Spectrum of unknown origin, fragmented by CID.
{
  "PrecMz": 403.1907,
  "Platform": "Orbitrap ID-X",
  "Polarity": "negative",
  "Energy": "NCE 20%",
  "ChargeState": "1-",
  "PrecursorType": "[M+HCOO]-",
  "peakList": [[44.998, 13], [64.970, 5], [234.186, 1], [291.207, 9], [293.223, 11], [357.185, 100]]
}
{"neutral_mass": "358.1926", "precursor_ion": "C18H31N2O6S-", "fragments": "357.185 C17H29N2O4S-; 293.223 C17H29N2O2-; 291.207 C17H27N2O2-", "formula": "C17H30N2O4S", "smiles": "CC(=O)N1CC2(C1)C(C(=O)NC(C)(C)CC(C)(C)C)CCS2(=O)=O"}
